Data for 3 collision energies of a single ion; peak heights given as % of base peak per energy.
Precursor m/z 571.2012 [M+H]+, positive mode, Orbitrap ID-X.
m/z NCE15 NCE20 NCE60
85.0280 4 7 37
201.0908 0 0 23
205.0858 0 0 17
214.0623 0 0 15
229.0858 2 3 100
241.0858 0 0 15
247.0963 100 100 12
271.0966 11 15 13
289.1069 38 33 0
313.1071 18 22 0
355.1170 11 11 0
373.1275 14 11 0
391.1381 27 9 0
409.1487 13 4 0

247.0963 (C14H15O4+) dominates at low energy and 229.0858 (C14H13O3+) at high energy.
Fragment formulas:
409.1487 C20H25O9+; 391.1381 C20H23O8+; 373.1275 C20H21O7+; 355.1170 C20H19O6+; 313.1071 C18H17O5+; 289.1069 C16H17O5+; 271.0966 C16H15O4+; 247.0963 C14H15O4+
Give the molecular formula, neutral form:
C26H34O14
Biosynthetic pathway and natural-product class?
Polyketides; Naphthalenes
Deduced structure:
COc1cc(OC2OC(COC3OC(CO)C(O)C(O)C3O)C(O)C(O)C2O)c2c(O)c(C(C)=O)c(C)cc2c1
So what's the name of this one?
Torachrysone gentiobioside
Most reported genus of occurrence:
Senna
